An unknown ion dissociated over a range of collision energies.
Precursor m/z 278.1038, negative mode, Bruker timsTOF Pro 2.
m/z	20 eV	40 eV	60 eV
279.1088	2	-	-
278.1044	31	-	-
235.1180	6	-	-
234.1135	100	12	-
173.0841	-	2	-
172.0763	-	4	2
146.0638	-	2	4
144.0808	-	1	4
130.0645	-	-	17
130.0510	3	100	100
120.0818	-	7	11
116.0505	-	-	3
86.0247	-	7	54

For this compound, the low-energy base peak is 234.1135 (C13H16NO3-) and the high-energy base peak is 130.0510 (C5H8NO3-).
Q: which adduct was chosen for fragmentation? [M-H]-
Write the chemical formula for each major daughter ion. 234.1135 C13H16NO3-; 130.0645 C9H8N-; 130.0510 C5H8NO3-; 120.0818 C8H10N-; 86.0247 C3H4NO2-
Anyone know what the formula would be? C14H17NO5
Can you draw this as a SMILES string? Cc1cc(C)c(C(=O)O)cc1NC(=O)C1COCCO1
